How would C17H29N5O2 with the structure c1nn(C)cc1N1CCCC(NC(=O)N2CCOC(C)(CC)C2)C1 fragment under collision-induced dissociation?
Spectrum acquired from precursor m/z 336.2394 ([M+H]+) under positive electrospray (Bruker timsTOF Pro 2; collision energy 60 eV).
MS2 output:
-----
* 70.0289 <9>
* 80.0498 <3>
* 81.0450 <4>
* 82.0650 <4>
* 83.0603 <4>
* 95.0606 <16>
* 96.0560 <5>
* 96.0816 <3>
* 108.0559 <100>
* 109.0759 <4>
* 110.0717 <9>
* 121.0760 <4>
* 122.0714 <15>
* 123.0789 <10>
* 134.0714 <4>
* 136.0874 <38>
* 148.0867 <3>
* 149.0951 <6>
* 162.1030 <5>
* 164.1186 <58>
-----
